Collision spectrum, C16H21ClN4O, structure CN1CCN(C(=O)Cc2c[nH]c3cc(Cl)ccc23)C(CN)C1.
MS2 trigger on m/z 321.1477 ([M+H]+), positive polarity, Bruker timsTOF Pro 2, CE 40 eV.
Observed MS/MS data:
70.0657 (5%)
82.0654 (5%)
84.0814 (5%)
96.0813 (7%)
97.0765 (2%)
98.0610 (5%)
111.0926 (3%)
113.1083 (35%)
128.0504 (2%)
130.1346 (4%)
157.0531 (7%)
164.0272 (100%)
178.0424 (5%)
190.0428 (2%)
192.0218 (15%)
235.0647 (4%)
249.0797 (4%)
261.0794 (23%)
303.1376 (33%)
Ion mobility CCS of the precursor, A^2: 175.8
